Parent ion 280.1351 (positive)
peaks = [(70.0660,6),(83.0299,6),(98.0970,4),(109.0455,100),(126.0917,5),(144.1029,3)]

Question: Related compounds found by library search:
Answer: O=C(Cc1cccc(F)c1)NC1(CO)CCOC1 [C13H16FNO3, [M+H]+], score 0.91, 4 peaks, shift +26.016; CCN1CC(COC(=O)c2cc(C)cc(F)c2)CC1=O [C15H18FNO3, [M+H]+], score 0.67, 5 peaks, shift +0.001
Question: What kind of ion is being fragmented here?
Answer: [M+H]+
Question: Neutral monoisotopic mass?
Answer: 279.1271
Question: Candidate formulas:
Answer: C12H19F2NO4 (-1.4 ppm), C10H22ClN5S (-2.2 ppm), C15H18FNO3 (+2.7 ppm), C12H23Cl2N3 (+3.3 ppm), C10H21N3O4S (+9.1 ppm); 18 CHNOPSFCl formulas within 10 ppm
Question: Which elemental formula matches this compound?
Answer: C15H18FNO3
Question: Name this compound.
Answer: 3-[N-cyclopropyl-2-(2-fluorophenyl)acetamido]-2-methylpropanoic acid
Question: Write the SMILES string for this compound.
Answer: CC(CN(C(=O)Cc1ccccc1F)C1CC1)C(=O)O
Question: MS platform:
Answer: Bruker timsTOF Pro 2
Question: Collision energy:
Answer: 40 eV
Question: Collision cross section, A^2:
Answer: 157.8
